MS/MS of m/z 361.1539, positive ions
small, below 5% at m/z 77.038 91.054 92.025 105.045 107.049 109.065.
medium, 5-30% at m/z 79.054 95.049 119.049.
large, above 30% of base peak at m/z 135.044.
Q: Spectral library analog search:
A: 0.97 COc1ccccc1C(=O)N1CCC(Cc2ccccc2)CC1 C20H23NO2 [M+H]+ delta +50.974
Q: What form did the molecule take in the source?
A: [M+H]+
Q: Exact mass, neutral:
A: 360.1474
Q: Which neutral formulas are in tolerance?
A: C14H21F5N2O3 (-1.7 ppm), C22H20N2O3 (-2.1 ppm), C15H26ClN4O2P (-4.4 ppm); 44 CHNOPSFCl formulas within 5 ppm
Q: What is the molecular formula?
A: C22H20N2O3
Q: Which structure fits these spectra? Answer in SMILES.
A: N(C(=O)c1cccc(C)c1)c1cccc(NC(=O)c2ccccc2OC)c1
Q: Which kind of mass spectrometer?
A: Orbitrap ID-X
Q: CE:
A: NCE 60
